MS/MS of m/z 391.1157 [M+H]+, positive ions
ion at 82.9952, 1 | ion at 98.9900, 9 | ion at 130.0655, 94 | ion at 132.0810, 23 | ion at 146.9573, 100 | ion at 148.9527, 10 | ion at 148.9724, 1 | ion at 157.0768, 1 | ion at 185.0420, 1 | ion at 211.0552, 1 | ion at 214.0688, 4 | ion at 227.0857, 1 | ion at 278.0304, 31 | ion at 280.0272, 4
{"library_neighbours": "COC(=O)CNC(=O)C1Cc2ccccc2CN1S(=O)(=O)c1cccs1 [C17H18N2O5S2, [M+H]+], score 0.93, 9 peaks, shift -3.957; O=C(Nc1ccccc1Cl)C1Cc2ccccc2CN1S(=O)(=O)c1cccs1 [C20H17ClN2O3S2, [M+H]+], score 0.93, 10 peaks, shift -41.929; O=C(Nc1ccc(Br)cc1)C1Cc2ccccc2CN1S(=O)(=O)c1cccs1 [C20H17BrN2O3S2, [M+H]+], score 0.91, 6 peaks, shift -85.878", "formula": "C19H22N2O3S2", "precursor_ion": "C19H23N2O3S2+", "fragments": "278.0304 C13H12NO2S2+; 146.9573 C4H3O2S2+; 132.0810 C9H10N+; 130.0655 C9H8N+", "groups": "amide; sulfonamide; benzene ring; thiophene", "name": "(3S)-N-(cyclobutylmethyl)-2-(thiophene-2-sulfonyl)-1,2,3,4-tetrahydroisoquinoline-3-carboxamide", "smiles": "O=C(NCC1CCC1)C1Cc2ccccc2CN1S(=O)(=O)c1cccs1", "instrument": "Bruker timsTOF Pro 2", "collision_energy": "40 eV", "ccs": "185.4"}
